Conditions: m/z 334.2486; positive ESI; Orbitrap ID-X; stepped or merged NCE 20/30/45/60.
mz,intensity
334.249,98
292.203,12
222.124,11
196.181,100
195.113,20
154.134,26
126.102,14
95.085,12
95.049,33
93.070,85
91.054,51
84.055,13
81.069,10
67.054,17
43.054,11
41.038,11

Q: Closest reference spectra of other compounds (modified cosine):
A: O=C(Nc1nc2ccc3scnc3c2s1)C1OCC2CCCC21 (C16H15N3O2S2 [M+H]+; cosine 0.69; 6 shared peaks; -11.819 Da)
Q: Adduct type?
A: [M+H]+
Q: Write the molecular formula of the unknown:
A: C19H31N3O2
Q: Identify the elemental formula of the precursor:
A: C19H32N3O2+
Q: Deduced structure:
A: CC(C)CCn1ncc(NC(=O)C2CC23CCOCC3)c1C(C)C
